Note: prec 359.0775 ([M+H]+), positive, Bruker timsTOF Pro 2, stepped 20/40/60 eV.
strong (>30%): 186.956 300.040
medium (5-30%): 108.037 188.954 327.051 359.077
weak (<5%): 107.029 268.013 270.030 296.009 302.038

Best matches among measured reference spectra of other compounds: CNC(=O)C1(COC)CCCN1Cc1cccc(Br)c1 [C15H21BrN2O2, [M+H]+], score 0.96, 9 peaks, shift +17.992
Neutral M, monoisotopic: 358.0692
Elemental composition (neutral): C15H20BrFN2O2
Can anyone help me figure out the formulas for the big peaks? 327.051 C14H17BrFN2O+; 300.040 C13H16BrFNO+; 186.956 C7H5BrF+; 108.037 C7H5F+; 107.029 C7H4F+
Canonical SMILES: CNC(=O)C1(COC)CCCN1Cc1c(F)cccc1Br
